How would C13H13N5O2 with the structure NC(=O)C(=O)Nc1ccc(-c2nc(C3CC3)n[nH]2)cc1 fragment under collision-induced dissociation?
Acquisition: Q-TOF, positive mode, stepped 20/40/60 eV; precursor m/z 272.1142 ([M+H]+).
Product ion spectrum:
90.034 (6), 132.051 (2), 145.040 (17), 160.051 (4), 199.062 (3), 227.094 (100), 272.115 (40)
